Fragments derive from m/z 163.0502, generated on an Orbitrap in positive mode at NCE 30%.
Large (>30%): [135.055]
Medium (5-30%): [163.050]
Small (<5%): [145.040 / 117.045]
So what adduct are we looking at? [M+H]+. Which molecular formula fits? C8H6N2O2. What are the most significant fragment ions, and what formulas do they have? 145.040 C8H5N2O+, 135.055 C7H7N2O+, 117.045 C7H5N2+. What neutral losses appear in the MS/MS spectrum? H2O (water) to 145.040, CO (carbon monoxide) to 135.055, CH2O2 (formic acid (or H2O + CO)) to 117.045. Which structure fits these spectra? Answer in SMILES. O=C(O)c1ccc2cc[nH]c2n1.
